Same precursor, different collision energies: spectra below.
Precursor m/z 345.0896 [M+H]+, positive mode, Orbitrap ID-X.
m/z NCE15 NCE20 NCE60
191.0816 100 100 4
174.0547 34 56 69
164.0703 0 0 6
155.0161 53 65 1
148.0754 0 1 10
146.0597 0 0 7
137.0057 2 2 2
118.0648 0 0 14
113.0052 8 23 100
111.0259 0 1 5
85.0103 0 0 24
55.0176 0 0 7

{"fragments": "191.0816 C10H11N2O2+; 174.0547 C10H8NO2+; 155.0161 C7H7O2S+; 118.0648 C8H8N+; 85.0103 C4H5S+", "formula": "C17H16N2O4S", "smiles": "O=C(O)CC(NC(=O)c1ccc2c(c1)CCC(=O)N2)c1cccs1"}
